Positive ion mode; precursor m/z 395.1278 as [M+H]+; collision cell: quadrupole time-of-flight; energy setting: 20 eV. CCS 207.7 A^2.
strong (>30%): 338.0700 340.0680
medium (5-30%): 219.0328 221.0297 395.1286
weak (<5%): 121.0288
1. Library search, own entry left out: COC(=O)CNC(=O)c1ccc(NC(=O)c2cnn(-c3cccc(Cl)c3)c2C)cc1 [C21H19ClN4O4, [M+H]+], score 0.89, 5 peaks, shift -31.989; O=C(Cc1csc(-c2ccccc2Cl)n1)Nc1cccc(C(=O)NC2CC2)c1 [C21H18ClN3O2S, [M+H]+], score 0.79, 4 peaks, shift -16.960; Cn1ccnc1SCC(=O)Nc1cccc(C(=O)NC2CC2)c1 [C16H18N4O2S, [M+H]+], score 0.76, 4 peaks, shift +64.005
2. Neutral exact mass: 394.1197
3. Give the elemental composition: C21H19ClN4O2
4. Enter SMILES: Cc1c(C(=O)Nc2ccc(C(=O)NC3CC3)cc2)cnn1-c1ccccc1Cl
5. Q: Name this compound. 1-(2-chlorophenyl)-N-[4-(cyclopropylcarbamoyl)phenyl]-5-methyl-1H-pyrazole-4-carboxamide
